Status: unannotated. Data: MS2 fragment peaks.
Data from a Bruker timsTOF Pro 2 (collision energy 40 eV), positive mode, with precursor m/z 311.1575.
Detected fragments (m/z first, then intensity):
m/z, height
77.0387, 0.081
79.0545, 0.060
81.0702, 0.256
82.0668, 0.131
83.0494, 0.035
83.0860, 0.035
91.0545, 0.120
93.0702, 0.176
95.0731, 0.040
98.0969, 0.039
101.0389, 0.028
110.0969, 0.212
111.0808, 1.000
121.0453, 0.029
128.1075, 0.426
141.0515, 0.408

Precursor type [M+H]+; M(neutral) = 311.1575 - 1.0073 = 310.1502 Da.
Mass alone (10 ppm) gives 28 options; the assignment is C16H20F2N2O2, error +3.0 ppm, RDBE 7.
The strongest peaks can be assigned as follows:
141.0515 C8H7F2+, loss of C8H14N2O2
128.1075 C7H14NO+, loss of C9H7F2NO
111.0808 C7H11O+, loss of C9H10F2N2O
110.0969 C7H12N+, loss of C9H9F2NO2
93.0702 C7H9+, loss of C9H12F2N2O2
91.0545 C7H7+, loss of C9H14F2N2O2; benzyl/tropylium
82.0668 C5H8N+, loss of C11H13F2NO2
81.0702 C6H9+, loss of C10H12F2N2O2
77.0387 C6H5+, loss of C10H16F2N2O2; phenyl
Substructures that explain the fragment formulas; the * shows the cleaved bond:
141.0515 *CCc1cccc(F)c1F
128.1075 *NC1CC12CCOCC2
111.0808 *C1CC12CCOCC2
Identified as 1-[2-(2,3-difluorophenyl)ethyl]-3-{6-oxaspiro[2.5]octan-1-yl}urea (C16H20F2N2O2); SMILES: O=C(NCCc1cccc(F)c1F)NC1CC12CCOCC2
